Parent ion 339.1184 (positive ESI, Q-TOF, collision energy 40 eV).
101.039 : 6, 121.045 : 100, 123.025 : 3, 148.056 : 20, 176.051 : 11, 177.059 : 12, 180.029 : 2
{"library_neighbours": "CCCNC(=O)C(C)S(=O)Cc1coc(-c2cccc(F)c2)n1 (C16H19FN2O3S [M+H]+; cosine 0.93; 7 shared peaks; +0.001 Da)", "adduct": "[M+H]+", "neutral_mass": "338.1100", "formula": "C16H19FN2O3S", "precursor_ion": "C16H20FN2O3S+", "fragments": "176.051 C10H7FNO+; 148.056 C9H7FN+", "smiles": "CCCNC(=O)C(C)S(=O)Cc1coc(-c2ccc(F)cc2)n1", "name": "2-{[2-(4-fluorophenyl)-1,3-oxazol-4-yl]methanesulfinyl}-N-propylpropanamide"}
